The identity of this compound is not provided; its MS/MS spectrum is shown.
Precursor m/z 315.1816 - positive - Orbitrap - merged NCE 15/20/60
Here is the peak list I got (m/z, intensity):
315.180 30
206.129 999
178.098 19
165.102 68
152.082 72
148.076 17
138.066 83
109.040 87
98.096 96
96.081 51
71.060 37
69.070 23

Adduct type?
[M+H]+
Looking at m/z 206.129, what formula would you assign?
C11H16N3O+
Loss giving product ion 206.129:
C6H7NO
Molecular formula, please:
C17H22N4O2
Present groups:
aniline nitrogen; pyridine; piperidine; pyrimidine
Connectivity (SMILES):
Cc1cccnc1OCC1CCN(c2cc(=O)n(C)cn2)CC1
